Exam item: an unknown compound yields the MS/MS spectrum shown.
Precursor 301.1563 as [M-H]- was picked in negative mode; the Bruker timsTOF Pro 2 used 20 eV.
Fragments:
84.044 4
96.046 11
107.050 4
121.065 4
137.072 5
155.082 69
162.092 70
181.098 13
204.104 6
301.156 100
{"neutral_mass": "302.1630", "formula": "C17H22N2O3", "rdbe": "8", "smiles": "Cc1cccc2c1OCC(NC(=O)CC1CCCC(=O)N1)C2"}
